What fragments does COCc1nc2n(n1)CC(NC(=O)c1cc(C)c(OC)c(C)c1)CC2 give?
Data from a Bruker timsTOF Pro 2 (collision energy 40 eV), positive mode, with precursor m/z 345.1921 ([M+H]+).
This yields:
105.0708,"74"|134.0718,"999"|163.0761,"740"|230.1188,"21"|
244.1335,"24"
